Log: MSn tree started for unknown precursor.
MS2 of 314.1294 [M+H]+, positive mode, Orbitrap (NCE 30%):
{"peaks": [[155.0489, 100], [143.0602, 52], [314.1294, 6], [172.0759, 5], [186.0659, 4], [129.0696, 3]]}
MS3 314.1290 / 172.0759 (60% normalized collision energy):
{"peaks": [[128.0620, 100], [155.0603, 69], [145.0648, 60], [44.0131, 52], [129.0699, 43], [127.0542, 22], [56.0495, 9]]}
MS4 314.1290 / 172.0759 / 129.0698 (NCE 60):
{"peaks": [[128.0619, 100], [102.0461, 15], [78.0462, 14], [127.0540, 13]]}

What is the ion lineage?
C20H16N3O+, minus C9H6N2 gives C11H10NO+, minus CHNO gives C10H9+
Question: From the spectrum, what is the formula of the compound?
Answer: C20H15N3O
Question: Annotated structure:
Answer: O=C(NN=Cc1c[nH]c2ccccc12)c1cccc2ccccc12
